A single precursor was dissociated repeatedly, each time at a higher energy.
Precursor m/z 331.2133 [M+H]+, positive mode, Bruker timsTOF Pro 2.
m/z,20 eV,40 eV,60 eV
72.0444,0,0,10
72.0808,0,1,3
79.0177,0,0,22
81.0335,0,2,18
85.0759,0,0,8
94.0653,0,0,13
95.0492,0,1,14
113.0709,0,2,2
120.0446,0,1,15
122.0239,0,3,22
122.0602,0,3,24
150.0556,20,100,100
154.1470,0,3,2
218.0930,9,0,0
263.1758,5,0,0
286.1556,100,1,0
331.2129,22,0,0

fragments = 286.1556 C16H20N3O2+; 122.0602 C7H8NO+; 95.0492 C6H7O+; 94.0653 C6H8N+; 81.0335 C5H5O+; 79.0177 C5H3O+
formula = C18H26N4O2
smiles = CN(C)CCN(C(=O)c1ccc(Cn2cccn2)o1)C1CCCC1
name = N-cyclopentyl-N-[2-(dimethylamino)ethyl]-5-[(1H-pyrazol-1-yl)methyl]furan-2-carboxamide
